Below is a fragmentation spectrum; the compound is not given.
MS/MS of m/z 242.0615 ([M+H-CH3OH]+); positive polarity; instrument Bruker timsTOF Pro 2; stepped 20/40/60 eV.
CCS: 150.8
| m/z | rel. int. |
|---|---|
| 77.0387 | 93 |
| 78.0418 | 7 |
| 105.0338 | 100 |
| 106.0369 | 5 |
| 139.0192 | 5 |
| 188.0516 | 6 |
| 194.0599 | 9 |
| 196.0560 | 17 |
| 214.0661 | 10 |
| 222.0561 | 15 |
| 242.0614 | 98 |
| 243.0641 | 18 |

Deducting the [M+H-CH3OH]+ adduct from the precursor gives 242.0615 + 31.0189 = 273.0804 Da.
The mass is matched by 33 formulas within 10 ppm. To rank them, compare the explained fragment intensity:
C15H12FNO3 +1.2 ppm, 82%
C12H13F2NO4 -3.0 ppm, 77%
C6H14F2N5O3P +0.8 ppm, 75%
Fragment-based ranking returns C15H12FNO3; error = +1.2 ppm, RDBE = 10.
Fragment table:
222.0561 C14H8NO2+, loss of hydrogen fluoride (FH)
214.0661 C13H9FNO+, loss of carbon monoxide (CO)
196.0560 C13H7FN+, loss of formic acid (or H2O + CO) (CH2O2)
194.0599 C13H8NO+, loss of CHFO
139.0192 C7H4FO2+, loss of C7H5N
105.0338 C7H5O+, loss of C7H4FNO; benzoyl
77.0387 C6H5+, loss of C8H4FNO2; phenyl
Cleavage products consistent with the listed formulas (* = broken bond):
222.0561 *C(=O)c1ccc(*)c(NC(=O)c2ccccc2)c1
214.0661 *c1ccc(F)c(NC(=O)c2ccccc2)c1
194.0599 *c1ccc(*)c(NC(=O)c2ccccc2)c1
139.0192 *OC(=O)c1ccc(F)c(*)c1
The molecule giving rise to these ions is COC(=O)c1ccc(F)c(NC(=O)c2ccccc2)c1 (C15H12FNO3).
